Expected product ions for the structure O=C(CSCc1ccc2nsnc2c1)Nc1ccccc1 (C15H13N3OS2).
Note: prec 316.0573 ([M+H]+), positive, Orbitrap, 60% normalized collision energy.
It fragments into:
**intense, 30-100%** 149.016
**moderate, 5-30%** 94.065,105.044,122.005,178.078
**faint, 0-5%** 91.054,106.065,127.032,150.024,179.085
